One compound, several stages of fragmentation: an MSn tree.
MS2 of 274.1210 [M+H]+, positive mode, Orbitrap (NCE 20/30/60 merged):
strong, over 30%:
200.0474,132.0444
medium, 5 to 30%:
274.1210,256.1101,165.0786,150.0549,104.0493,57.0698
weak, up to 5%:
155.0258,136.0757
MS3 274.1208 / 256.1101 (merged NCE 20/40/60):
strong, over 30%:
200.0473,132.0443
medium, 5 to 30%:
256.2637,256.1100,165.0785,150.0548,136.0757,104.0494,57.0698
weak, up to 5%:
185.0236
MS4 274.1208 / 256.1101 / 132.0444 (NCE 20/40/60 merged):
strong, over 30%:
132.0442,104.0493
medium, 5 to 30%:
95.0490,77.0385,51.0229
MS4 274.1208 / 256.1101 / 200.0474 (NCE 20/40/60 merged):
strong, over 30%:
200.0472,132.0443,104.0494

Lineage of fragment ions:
C13H21ClNO3+, minus H2O gives C13H19ClNO2+, minus C5H13ClO gives C8H6NO+
C13H21ClNO3+, minus H2O gives C13H19ClNO2+, minus C4H8 gives C9H11ClNO2+
- What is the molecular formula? C13H20ClNO3
- Elucidated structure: COc1c(O)ccc(C(O)CNC(C)(C)C)c1Cl
- Name: 4-(2-(tert-butylamino)-1-hydroxyethyl)-3-chloro-2-methoxyphenol
